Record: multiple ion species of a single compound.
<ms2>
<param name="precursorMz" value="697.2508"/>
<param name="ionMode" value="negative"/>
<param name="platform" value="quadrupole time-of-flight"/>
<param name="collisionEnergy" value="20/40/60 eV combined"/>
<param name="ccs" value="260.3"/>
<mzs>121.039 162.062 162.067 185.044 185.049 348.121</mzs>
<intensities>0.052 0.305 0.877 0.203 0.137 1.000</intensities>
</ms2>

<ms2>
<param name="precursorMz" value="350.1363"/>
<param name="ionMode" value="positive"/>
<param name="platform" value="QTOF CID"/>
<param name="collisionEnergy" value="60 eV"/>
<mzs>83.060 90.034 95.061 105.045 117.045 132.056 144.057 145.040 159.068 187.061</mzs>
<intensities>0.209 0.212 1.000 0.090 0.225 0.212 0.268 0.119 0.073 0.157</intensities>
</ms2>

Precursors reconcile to 349.1290 from 697.2508 as [2M-H]-; 349.1290 from 350.1363 as [M+H]+.
- Neutral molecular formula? C17H15N7O2
- What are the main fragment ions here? from the [M+H]+ precursor, 144.057 C8H6N3+; 132.056 C7H6N3+; 95.061 C5H7N2+; 90.034 C6H4N+; 83.060 C4H7N2+
- SMILES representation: Cc1cnn(Cc2cc(C(=O)Nc3cccc(-c4nnc[nH]4)c3)no2)c1
